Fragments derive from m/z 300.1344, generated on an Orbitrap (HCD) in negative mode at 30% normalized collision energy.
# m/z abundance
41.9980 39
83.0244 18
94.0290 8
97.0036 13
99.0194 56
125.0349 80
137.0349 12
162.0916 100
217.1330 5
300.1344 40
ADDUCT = [M-H]-
FORMULA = C16H19N3O3
SMILES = CCCc1ccc(C(=O)N2CC(N3C(=O)CNC3=O)C2)cc1
